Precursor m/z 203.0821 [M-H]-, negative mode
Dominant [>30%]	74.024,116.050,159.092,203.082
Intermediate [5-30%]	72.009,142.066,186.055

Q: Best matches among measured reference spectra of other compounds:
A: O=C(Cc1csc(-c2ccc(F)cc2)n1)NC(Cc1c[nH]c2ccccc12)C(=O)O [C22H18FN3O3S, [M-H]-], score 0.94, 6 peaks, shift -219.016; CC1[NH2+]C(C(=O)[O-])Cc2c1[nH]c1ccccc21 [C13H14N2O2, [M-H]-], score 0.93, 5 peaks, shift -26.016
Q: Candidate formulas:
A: C6H13ClN6 (+1.7 ppm), C11H12N2O2 (-2.5 ppm), C6H12F4N2O (+3.9 ppm)
Q: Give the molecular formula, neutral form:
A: C11H12N2O2
Q: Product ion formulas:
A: 159.092 C10H11N2-, 142.066 C10H8N-, 116.050 C8H6N-, 74.024 C2H4NO2-, 72.009 C2H2NO2-
Q: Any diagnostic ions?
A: 74.024 = glycinate
Q: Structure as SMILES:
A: c12ccccc1c(CC(N)C(=O)O)c[nH]2
Q: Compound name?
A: L-tryptophan
Q: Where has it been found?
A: Atractylodes lancea, Solanum lycopersicum, Caenorhabditis elegans and 29 more
Q: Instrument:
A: Orbitrap ID-X
Q: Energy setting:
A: stepped or merged NCE 20/30/60
